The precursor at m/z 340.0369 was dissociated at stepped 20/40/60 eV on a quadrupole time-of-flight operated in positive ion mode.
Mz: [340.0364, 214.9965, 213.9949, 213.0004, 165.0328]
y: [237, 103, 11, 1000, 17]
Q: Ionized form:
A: [M+Na]+
Q: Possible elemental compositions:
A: C14H8F5NO2 (+0.5 ppm), C12H13F2N3OS2 (+2.7 ppm), C16H12ClNO4 (+6.9 ppm); 70 CHNOPSFCl formulas within 10 ppm
Q: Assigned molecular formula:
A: C12H13F2N3OS2
Q: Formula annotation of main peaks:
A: 213.0004 C5H8N3NaOS2+
Q: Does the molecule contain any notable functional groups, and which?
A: benzene ring, aryl fluoride
Q: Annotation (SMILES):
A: CN(C)c1nc(CS(=O)Cc2c(F)cccc2F)ns1
